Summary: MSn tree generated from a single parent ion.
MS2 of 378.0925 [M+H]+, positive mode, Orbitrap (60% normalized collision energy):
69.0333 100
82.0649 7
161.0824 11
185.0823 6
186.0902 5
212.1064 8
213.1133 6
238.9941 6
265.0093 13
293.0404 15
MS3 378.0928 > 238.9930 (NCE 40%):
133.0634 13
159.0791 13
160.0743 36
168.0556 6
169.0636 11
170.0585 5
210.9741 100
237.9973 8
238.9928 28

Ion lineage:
C16H21BrN5O+ -(C8H13NO)-> C8H8BrN4+
formula	C16H20BrN5O
smiles	NC1CCCN(c2c(Br)cnc3[nH]cc(NC(=O)C4CC4)c23)C1
